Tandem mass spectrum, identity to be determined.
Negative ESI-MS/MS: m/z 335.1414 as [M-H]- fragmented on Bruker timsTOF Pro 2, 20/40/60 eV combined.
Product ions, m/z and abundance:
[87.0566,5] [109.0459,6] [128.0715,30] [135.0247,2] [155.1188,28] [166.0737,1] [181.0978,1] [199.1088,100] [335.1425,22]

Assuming [M-H]-, what neutral mass results? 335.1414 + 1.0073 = 336.1487 Da.
Mass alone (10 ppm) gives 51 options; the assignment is C17H21FN2O4, error +0.4 ppm, RDBE 8.
What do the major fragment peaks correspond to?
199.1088 C9H15N2O3-, loss of C8H5FO
155.1188 C8H15N2O-, loss of C9H5FO3
128.0715 C6H10NO2-, loss of C11H10FNO2
109.0459 C7H6F-, loss of C10H14N2O4
87.0566 C3H7N2O-, loss of C14H13FO3
Possible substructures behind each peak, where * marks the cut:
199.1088 *N(C)CC(=O)N1CCCC(C(=O)O)C1
155.1188 *C1CCCN(C(=O)CN(*)C)C1
128.0715 *N1CCCC(C(=O)O)C1
109.0459 *Cc1ccccc1F
With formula C17H21FN2O4, the structure that explains the spectrum is CN(CC(=O)N1CCCC(C(=O)O)C1)C(=O)Cc1ccccc1F.
